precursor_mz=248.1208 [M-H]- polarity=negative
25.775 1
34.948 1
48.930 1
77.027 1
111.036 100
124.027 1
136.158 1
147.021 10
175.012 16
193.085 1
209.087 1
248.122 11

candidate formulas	C13H16FN3O (+1.3 ppm), C15H20ClN (-1.4 ppm), C11H21FNO2P (-5.3 ppm), C8H16F5N3 (+6.6 ppm); 10 CHNOPSFCl formulas within 10 ppm
formula	C13H16FN3O
smiles	O=C(Nc1cncc(F)c1)N1CCC12CCCC2
instrument	Bruker timsTOF Pro 2
collision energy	stepped 20/40/60 eV
ccs	169.1
